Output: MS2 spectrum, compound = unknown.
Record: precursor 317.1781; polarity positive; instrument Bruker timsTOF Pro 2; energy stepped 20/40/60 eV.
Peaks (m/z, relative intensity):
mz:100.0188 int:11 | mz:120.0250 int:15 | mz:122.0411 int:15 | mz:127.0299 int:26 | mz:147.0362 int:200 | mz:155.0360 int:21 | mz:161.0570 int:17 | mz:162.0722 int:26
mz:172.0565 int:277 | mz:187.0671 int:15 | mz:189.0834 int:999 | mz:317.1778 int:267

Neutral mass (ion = [M+H]+): 317.1781 - 1.0073 = 316.1708 Da.
How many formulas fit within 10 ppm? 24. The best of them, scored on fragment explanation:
C16H28O4S 0.0 ppm, 19%
C17H21FN4O +2.8 ppm, 99%
C20H20N4 +6.4 ppm, 4%
C10H18F2N10 +7.7 ppm, 83%
C12H24N6O2S +8.5 ppm, 20%
Formula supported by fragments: C17H21FN4O, +2.8 ppm, RDBE 9.
Fragment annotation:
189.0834 C11H10FN2+, loss of C6H12N2O
172.0565 C11H7FN+, loss of C6H15N3O
147.0362 C8H4FN2+, loss of C9H18N2O
Which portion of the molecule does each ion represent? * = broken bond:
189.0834 *C1CCCN1c1cccc(F)c1C#N
147.0362 *CN(*)c1cccc(F)c1C#N
Formula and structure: C17H21FN4O; CN1CCN(C(=O)C2CCCN2c2cccc(F)c2C#N)CC1
